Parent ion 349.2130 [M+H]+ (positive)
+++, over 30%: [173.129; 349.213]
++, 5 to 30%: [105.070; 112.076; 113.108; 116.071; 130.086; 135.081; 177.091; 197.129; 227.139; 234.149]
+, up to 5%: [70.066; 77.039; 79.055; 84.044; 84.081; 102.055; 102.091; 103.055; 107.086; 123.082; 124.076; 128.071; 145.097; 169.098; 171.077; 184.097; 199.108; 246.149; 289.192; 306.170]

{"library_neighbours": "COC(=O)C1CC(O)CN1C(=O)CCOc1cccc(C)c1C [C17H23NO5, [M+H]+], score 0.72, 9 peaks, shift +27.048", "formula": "C19H28N2O4", "name": "methyl 2-{4-[3-(2,3-dimethylphenoxy)propanoyl]-1,4-diazepan-1-yl}acetate", "smiles": "C1CN(CC(=O)OC)CCN(C(=O)CCOc2cccc(C)c2C)C1", "instrument": "Bruker timsTOF Pro 2", "collision_energy": "20/40/60 eV combined", "ccs": "174.6"}
